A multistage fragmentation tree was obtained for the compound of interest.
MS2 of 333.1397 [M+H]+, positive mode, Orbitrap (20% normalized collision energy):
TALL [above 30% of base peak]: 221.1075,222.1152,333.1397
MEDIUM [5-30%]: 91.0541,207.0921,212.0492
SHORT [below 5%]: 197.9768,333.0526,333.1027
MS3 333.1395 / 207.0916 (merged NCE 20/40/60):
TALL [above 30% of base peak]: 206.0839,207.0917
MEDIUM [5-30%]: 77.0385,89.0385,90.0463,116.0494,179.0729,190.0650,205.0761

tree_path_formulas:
C21H18FN2O+, minus C7H7FO gives C14H11N2+
Write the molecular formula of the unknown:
C21H17FN2O
Molecular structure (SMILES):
Fc1ccc(OCc2nc3ccccc3n2Cc2ccccc2)cc1
